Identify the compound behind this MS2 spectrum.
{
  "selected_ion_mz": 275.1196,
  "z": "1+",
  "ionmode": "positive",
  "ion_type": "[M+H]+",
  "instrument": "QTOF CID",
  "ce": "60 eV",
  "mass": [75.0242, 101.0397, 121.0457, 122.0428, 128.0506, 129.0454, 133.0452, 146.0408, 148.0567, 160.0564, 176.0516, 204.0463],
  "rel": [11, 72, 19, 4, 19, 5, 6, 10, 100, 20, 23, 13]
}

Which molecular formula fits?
C15H15FN2O2
Structure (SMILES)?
Cc1cc(F)cc2c(=O)c(C(=O)N3CCCC3)c[nH]c12
